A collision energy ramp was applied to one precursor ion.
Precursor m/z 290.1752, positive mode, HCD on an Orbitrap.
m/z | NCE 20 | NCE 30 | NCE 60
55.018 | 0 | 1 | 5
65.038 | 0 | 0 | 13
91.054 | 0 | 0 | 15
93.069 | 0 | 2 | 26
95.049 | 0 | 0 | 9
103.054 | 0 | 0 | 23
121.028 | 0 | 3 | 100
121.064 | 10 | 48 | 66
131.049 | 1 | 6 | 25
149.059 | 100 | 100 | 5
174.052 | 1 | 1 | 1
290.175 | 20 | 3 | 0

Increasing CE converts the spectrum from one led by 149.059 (C9H9O2+) to one led by 121.028 (C7H5O2+).
Question: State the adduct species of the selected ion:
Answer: [M+H]+
Question: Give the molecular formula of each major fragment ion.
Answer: 149.059 C9H9O2+, 131.049 C9H7O+, 121.064 C8H9O+, 121.028 C7H5O2+, 103.054 C8H7+, 93.069 C7H9+, 91.054 C7H7+, 65.038 C5H5+
Question: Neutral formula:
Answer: C17H23NO3
Question: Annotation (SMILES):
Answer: C(C)Oc1ccccc1C(=O)N1CCOC2CCCCC21
